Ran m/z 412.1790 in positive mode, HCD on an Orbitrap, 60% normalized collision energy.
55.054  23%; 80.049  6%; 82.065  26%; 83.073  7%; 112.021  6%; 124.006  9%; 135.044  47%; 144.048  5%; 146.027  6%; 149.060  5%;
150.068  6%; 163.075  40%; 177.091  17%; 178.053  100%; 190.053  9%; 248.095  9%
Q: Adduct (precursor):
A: [M+H]+
Q: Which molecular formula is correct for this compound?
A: C20H29NO6S
Q: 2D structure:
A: COC(=O)C1CCN(S(=O)(=O)CCCOc2cccc3c2OC(C)(C)C3)CC1
